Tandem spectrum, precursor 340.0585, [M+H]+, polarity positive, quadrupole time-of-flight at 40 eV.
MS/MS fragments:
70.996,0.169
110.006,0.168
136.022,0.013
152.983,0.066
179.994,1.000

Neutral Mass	339.0500
Precursor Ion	C17H14N3OS2+
Fragments	179.994 C8H6NS2+
Formula	C17H13N3OS2
Rdbe	13
Groups	benzene ring, thiophene, thiazole, pyrimidine
Smiles	Cc1ccc2ncn(Cc3csc(-c4ccsc4)n3)c(=O)c2c1
Name	6-methyl-3-{[2-(thiophen-3-yl)-1,3-thiazol-4-yl]methyl}-3,4-dihydroquinazolin-4-one
